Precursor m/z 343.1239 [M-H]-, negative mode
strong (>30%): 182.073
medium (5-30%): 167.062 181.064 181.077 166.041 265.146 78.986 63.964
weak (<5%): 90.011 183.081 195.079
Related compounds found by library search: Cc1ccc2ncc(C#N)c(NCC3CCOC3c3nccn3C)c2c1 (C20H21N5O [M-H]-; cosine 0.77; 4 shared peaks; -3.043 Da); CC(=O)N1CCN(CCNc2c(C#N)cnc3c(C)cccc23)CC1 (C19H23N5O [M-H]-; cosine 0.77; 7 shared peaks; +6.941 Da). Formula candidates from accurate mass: C17H26ClO3P (+1.1 ppm), C17H20N4O2S (+1.4 ppm), C15H22FN2O4P (+3.1 ppm), C10H23ClFN6O2P (+5.5 ppm); 73 CHNOPSFCl formulas within 10 ppm. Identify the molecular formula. C17H20N4O2S. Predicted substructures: nitrile; sulfonamide; benzene ring; pyridine; piperidine. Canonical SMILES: Cc1cccc2c(NC3CCCN(S(C)(=O)=O)C3)c(C#N)cnc12. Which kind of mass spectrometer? Bruker timsTOF Pro 2. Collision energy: 60 eV. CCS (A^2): 180.2.
